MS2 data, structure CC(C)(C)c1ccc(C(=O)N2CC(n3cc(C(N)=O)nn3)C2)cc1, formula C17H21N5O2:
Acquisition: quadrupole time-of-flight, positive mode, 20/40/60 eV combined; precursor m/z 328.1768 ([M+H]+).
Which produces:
minor (0-5%): 91.055 133.102 [C10H13+] 328.178 [C17H22N5O2+]
intermediate (5-30%): 146.073 118.078 [C9H10+] 105.070
dominant (30-100%): 161.097 [C11H13O+]
